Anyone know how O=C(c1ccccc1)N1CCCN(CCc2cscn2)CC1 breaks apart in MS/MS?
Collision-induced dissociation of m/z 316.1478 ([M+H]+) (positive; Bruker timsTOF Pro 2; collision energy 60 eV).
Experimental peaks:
77.0392 = 100; 85.0113 = 5; 105.0340 = 88; 112.0220 = 14
Ion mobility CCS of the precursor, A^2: 172.3
